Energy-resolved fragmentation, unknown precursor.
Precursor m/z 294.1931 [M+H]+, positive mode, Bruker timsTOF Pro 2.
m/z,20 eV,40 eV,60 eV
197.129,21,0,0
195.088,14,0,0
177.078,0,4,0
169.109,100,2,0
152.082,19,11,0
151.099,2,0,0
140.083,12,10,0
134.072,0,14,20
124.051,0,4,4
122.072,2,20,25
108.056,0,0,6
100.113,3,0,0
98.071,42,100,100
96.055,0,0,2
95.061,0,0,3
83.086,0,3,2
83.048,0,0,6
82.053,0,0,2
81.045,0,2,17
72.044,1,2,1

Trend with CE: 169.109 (C7H13N4O+) dominant early, 98.071 (C4H8N3+) dominant late.
Formula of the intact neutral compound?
C14H23N5O2
Can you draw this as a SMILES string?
Cn1ccc(NC(=O)CCNC(=O)NC2CCCCC2)n1
